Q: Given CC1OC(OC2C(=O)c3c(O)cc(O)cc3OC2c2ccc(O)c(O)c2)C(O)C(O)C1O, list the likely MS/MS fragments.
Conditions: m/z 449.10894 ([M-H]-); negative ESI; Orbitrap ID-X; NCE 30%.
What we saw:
mz,intensity
323.07599,2
303.04993,20
302.04205,3
297.09685,8
285.03942,51
180.00537,5
178.99758,13
177.01834,4
151.03923,7
151.00280,100
125.02363,11
